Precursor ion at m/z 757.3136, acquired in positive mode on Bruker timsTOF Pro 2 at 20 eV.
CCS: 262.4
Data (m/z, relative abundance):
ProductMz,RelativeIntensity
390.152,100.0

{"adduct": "[2M+Na]+", "formula": "C17H20F3N5O", "rdbe": "9"}
